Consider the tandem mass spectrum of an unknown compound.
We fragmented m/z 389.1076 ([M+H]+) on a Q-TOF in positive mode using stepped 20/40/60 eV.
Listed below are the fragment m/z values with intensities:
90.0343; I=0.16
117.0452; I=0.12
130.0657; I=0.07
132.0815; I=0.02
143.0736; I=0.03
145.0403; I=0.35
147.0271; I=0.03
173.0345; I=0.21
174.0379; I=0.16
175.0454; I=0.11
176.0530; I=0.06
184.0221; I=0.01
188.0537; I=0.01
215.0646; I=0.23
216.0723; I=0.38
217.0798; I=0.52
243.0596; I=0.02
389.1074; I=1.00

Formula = C21H16N4O2S
Smiles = c1sc(C)nc1-c1ccc2c(c1)CCN2C(=O)c1n[nH]c(=O)c2ccccc12
